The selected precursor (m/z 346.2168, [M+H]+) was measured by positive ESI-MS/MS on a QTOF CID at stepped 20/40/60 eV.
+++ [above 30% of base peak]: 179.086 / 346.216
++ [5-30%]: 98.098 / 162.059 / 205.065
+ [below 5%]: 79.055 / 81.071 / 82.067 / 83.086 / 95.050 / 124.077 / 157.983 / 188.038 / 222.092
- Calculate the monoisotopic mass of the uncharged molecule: 345.2086
- Formulas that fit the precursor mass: C16H31N3O3S (+2.6 ppm), C19H27F4N (+4.5 ppm), C14H28FN7S (-4.5 ppm), C16H28FN3O4 (+9.1 ppm); 24 CHNOPSFCl formulas within 10 ppm
- State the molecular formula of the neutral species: C16H31N3O3S
- Major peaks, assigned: 162.059 C6H12NO2S+, 98.098 C6H12N+, 82.067 C5H8N+
- What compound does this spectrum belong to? N-[(2R)-1-cyclohexylpropan-2-yl]-4-(sulfamoylmethyl)piperidine-1-carboxamide
- SMILES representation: CC(CC1CCCCC1)NC(=O)N1CCC(CS(N)(=O)=O)CC1
